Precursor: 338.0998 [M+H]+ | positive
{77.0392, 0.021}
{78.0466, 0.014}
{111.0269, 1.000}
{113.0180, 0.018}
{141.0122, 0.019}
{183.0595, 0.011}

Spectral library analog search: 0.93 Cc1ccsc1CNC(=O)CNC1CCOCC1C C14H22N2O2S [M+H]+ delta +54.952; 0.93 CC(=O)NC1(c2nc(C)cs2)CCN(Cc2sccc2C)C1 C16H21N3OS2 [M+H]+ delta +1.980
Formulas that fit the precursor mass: C15H19N3O2S2 (+1.9 ppm), C14H16ClN5O3 (-4.9 ppm), C19H15NO5 (-7.4 ppm), C11H23Cl2F2N3S (-9.7 ppm); 82 CHNOPSFCl formulas within 10 ppm
Neutral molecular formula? C15H19N3O2S2
What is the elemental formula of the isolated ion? C15H20N3O2S2+
What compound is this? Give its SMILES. Cc1csc(CNC(=O)Cc2csc(NC(=O)C(C)C)n2)c1
Instrument: Bruker timsTOF Pro 2
CE: 40 eV
CCS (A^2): 189.3
